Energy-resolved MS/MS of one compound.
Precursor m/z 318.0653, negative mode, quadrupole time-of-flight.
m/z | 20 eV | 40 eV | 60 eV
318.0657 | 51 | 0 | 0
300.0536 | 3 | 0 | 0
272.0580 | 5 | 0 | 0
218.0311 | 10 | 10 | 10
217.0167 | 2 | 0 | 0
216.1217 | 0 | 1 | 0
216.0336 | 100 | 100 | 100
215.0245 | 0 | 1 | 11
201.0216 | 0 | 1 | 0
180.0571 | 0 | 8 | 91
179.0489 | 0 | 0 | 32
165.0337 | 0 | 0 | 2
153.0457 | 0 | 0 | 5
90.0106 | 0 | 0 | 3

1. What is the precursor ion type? [M-H]-
2. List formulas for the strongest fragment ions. 216.0336 C11H7ClN3-, 180.0571 C11H6N3-
3. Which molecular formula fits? C15H14ClN3O3
4. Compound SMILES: Cc1cc(Cl)c2ncc(C#N)c(NCC(C)(O)C(=O)O)c2c1
